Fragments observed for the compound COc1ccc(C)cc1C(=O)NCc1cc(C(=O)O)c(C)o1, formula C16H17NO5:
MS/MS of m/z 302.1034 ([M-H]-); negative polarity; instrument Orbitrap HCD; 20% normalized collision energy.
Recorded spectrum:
strong (>30%): 226.087 [C14H12NO2-]
medium (5-30%): 211.064 [C13H9NO2-] 258.114 [C15H16NO3-] 302.104 [C16H16NO5-]
weak (<5%): 150.056 [C8H8NO2-] 164.071 [C9H10NO2-] 198.092 [C13H12NO-]
